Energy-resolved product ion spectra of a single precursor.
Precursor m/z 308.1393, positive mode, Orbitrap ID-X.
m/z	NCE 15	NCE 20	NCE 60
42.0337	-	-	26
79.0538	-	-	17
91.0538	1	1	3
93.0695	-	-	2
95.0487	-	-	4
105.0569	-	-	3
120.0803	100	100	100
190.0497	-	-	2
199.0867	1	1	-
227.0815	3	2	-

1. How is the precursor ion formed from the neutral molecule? [M+H-H2O]+
2. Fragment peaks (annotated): 120.0803 C8H10N+; 79.0538 C6H7+; 42.0337 C2H4N+
3. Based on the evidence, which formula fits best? C18H19N3O3
4. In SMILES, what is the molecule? Cn1cccc1C(O)CCNC(=O)c1cc(-c2ccccc2)on1
